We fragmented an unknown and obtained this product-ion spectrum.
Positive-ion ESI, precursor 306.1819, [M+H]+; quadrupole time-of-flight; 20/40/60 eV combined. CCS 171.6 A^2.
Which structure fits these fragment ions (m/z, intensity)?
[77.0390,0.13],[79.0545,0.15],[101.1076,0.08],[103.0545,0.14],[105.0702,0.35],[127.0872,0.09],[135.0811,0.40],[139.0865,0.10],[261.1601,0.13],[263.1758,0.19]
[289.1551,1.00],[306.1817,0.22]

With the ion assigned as [M+H]+, the free molecule has mass 306.1819 - 1.0073 = 305.1746.
Within 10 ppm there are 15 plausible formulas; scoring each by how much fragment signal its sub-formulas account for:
C9H23N9OS 0.0 ppm, 95%
C16H23N3O3 +2.2 ppm, 100%
C14H25F2N3S +2.9 ppm, 62%
C11H24ClN7O +5.0 ppm, 63%
C10H24N7O2P +5.6 ppm, 95%
Since C16H23N3O3 explains more fragment intensity than any rival, it was chosen (+2.2 ppm, RDBE 7).
Sub-formulas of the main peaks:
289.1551 C16H21N2O3+, loss of ammonia (H3N)
263.1758 C15H23N2O2+, loss of isocyanic acid (CHNO)
135.0811 C9H11O+, loss of C7H13N3O2
105.0702 C8H9+, loss of C8H15N3O3
103.0545 C8H7+, loss of C8H17N3O3
79.0545 C6H7+, loss of C10H17N3O3
77.0390 C6H5+, loss of C10H19N3O3; phenyl
Annotated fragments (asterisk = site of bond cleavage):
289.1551 *C(=O)N1CCCN(C(=O)COc2ccccc2CC)CC1
263.1758 *N1CCCN(C(=O)COc2ccccc2CC)CC1
135.0811 *COc1ccccc1CC
105.0702 *c1ccccc1CC
Spectrum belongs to 4-[2-(2-ethylphenoxy)acetyl]-1,4-diazepane-1-carboxamide (C16H23N3O3); structure given as CCc1ccccc1OCC(=O)N1CCCN(C(N)=O)CC1.
